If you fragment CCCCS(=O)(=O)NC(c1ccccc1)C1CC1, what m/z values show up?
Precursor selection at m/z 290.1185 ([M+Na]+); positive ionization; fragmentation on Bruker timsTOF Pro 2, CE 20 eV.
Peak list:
91.054 (4), 91.056 (5), 124.040 (2), 127.053 (3), 129.070 (3), 131.086 (79), 160.040 (6), 160.045 (3), 290.117 (100)
CCS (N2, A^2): 169.2
